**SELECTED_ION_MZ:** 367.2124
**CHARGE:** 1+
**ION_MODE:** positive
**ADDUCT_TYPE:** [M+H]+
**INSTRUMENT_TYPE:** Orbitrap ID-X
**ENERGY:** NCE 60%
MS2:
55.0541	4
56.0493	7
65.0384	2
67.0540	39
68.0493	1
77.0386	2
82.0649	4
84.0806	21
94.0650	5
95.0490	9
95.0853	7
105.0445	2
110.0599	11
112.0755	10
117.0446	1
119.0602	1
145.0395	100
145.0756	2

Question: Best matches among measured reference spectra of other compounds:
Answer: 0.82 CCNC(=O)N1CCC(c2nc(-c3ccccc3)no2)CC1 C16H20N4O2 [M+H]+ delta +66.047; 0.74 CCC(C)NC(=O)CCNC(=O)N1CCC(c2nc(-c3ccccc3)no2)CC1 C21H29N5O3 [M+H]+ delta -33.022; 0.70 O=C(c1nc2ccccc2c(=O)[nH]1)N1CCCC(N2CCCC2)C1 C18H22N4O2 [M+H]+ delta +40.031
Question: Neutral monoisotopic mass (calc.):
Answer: 366.2056
Question: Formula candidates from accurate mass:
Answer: C18H30ClF3N2 (+0.4 ppm), C21H26N4O2 (-1.2 ppm), C14H23FN10O (+3.0 ppm); 21 CHNOPSFCl formulas within 5 ppm
Question: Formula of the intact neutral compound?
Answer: C21H26N4O2
Question: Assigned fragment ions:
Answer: 145.0395 C8H5N2O+; 112.0755 C6H10NO+; 110.0599 C6H8NO+; 84.0806 C5H10N+; 67.0540 C5H7+
Question: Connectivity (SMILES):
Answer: O=C(NCCC1=CCCC1)N1CCC(c2nc(-c3ccccc3)no2)CC1
Question: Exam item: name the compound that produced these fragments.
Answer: N-[2-(cyclopent-1-en-1-yl)ethyl]-4-(3-phenyl-1,2,4-oxadiazol-5-yl)piperidine-1-carboxamide
